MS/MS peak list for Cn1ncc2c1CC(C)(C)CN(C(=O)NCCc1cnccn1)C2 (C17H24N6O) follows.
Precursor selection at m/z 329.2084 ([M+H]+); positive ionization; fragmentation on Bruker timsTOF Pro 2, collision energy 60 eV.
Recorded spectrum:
intense	109.077 [C6H9N2+]
moderate	95.061 [C5H7N2+] 107.061 [C6H7N2+]
faint	80.050 [C5H6N+] 82.065 [C5H8N+] 83.061 [C4H7N2+] 94.053 [C5H6N2+]
Ion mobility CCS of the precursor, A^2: 178.3
